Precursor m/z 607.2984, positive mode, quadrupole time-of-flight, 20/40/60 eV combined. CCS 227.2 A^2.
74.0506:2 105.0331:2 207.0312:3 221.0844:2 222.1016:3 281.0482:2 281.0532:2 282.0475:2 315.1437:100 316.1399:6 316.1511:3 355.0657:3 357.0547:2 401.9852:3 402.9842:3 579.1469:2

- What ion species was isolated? [2M+Na]+
- What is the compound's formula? C14H20N4O3
- Write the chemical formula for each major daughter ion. 315.1437 C14H20N4NaO3+
- Output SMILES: COCC(=O)N1CCN(C(=O)c2cc(C3CC3)[nH]n2)CC1
